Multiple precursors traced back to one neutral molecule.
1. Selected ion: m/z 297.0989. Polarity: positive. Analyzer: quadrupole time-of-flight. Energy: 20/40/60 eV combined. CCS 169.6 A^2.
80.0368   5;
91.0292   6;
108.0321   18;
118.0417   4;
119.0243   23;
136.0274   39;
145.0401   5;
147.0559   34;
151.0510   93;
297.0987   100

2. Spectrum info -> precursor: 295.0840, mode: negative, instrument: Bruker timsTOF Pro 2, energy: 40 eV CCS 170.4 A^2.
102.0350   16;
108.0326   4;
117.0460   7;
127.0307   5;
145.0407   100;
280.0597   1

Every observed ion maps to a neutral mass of 296.0916 from 297.0989 as [M+H]+; 296.0913 from 295.0840 as [M-H]-.
Question: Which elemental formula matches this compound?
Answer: C15H12N4O3
Question: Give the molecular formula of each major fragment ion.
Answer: from the [M+H]+ precursor, 151.0510 C7H7N2O2+; 147.0559 C8H7N2O+; 136.0274 C6H4N2O2+; 119.0243 C6H3N2O+; 108.0321 C5H4N2O+
Question: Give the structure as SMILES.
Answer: COc1ccc(NC(=O)c2n[nH]c(=O)c3ccccc23)cn1
